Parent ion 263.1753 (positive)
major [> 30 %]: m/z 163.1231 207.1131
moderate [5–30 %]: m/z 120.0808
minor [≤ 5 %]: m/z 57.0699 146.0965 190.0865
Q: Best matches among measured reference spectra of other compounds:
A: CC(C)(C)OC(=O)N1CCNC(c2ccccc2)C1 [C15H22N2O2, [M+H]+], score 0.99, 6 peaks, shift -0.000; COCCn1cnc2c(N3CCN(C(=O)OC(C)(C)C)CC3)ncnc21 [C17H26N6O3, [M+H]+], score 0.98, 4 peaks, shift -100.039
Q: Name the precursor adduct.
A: [M+H]+
Q: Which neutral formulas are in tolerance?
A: C15H22N2O2 (-0.4 ppm), C10H23ClN6 (+2.9 ppm), C12H23FN2O3 (-4.8 ppm); 4 CHNOPSFCl formulas within 5 ppm
Q: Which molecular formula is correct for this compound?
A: C15H22N2O2
Q: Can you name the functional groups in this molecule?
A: secondary amine, carbamate, benzene ring, piperazine
Q: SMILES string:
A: CC(C)(C)OC(=O)N1CCNCC1c1ccccc1
Q: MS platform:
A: Orbitrap ID-X
Q: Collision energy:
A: NCE 15%
